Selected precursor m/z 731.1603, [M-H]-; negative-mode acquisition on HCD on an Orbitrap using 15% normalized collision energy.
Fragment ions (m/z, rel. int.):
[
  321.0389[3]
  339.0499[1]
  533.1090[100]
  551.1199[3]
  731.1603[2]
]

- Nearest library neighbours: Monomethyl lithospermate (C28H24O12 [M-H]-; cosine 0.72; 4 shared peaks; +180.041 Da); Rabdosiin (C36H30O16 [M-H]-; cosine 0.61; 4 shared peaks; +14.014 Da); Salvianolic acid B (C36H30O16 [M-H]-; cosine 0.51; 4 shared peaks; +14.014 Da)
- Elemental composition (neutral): C37H32O16
- Assign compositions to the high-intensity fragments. 533.1090 C28H21O11-
- Identify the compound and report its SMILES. O=C(OC(Cc1ccc(O)c(O)c1)C(=O)OC)C1c2c(C=CC(=O)OC(Cc3ccc(O)c(O)c3)C(=O)O)ccc(O)c2OC1c1ccc(O)c(O)c1
- Library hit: 9''-Methyl salvianolate B
